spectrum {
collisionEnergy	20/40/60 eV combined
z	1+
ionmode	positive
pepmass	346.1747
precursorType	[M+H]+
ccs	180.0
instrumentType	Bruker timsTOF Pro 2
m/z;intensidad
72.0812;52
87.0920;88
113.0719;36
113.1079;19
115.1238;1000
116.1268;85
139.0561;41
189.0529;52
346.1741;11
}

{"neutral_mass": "345.1664", "candidate_formulas": "C16H22F3N3O2 (+2.9 ppm), C10H25ClFN7O3 (-5.0 ppm), C13H23N5O6 (+7.5 ppm), C14H30F2NO2PS (-8.3 ppm), C16H28ClN3OS (+9.5 ppm); 47 CHNOPSFCl formulas within 10 ppm", "formula": "C16H22F3N3O2", "precursor_ion": "C16H23F3N3O2+", "smiles": "COc1ccc(C(NC(=O)N2CCCN(C)CC2)C(F)(F)F)cc1"}
